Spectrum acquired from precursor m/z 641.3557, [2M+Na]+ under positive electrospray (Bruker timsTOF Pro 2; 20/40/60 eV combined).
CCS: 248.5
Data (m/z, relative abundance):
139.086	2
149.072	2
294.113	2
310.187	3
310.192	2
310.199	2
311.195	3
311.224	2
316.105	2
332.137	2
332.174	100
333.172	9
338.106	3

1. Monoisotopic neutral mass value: 309.1841
2. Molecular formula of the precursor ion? C38H46N6NaO2+
3. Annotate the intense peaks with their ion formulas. 332.174 C19H23N3NaO+
4. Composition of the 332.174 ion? C19H23N3NaO+
5. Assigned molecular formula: C19H23N3O
6. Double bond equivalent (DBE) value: 10
7. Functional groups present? urea, benzene ring, pyridine, pyrrolidine
8. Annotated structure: n1cc(CNC(=O)N2CCC(Cc3ccccc3)C2)ccc1C
9. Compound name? 3-benzyl-N-[(6-methylpyridin-3-yl)methyl]pyrrolidine-1-carboxamide
